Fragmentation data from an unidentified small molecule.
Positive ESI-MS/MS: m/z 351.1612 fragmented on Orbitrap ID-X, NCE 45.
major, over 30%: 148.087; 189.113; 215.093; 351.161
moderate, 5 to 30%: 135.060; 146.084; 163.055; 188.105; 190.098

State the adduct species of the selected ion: [M+H]+. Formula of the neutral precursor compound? C20H19FN4O. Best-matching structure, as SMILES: Cc1cc(C)n(-c2ccc(NC(=O)C3CC3c3ccc(F)cc3)cn2)n1.
